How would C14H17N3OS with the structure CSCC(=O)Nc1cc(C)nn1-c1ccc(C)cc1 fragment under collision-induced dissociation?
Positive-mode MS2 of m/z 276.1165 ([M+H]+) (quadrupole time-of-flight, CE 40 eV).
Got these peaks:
Intense, above 30% of base peak: 120.081; 132.069; 147.092; 188.119 [C11H14N3+] | Moderate, 5-30%: 106.066; 148.090; 171.092 [C11H11N2+]
